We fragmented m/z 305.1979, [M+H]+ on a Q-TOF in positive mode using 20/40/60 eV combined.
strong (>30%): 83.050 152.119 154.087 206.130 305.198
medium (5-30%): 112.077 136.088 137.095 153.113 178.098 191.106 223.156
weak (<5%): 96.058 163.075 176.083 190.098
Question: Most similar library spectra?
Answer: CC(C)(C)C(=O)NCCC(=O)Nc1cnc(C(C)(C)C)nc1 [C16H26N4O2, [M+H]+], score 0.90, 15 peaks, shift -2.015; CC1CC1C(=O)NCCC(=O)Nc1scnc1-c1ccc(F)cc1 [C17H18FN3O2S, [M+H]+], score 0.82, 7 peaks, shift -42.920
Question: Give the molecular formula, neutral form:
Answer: C16H24N4O2
Question: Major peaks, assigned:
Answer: 206.130 C11H16N3O+; 154.087 C8H12NO2+; 152.119 C8H14N3+
Question: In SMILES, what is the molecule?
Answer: CC1CC1C(=O)NCCC(=O)Nc1cnc(C(C)(C)C)nc1
